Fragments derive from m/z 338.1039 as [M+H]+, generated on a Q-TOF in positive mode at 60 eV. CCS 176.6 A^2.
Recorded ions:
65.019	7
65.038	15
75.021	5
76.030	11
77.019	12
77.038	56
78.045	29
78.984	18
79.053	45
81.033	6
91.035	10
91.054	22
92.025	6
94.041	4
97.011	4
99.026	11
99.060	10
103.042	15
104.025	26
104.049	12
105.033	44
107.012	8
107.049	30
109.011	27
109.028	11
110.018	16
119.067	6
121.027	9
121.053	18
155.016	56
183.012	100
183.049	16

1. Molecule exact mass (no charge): 337.0959
2. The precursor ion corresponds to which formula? C14H19F3NO3S+
3. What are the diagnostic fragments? 105.033 = benzoyl; 77.038 = phenyl
4. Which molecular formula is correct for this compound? C14H18F3NO3S
5. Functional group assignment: amide, benzene ring, trifluoromethyl
6. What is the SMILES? CC(C)(C)C(NC(=O)c1cccc(S(C)(=O)=O)c1)C(F)(F)F
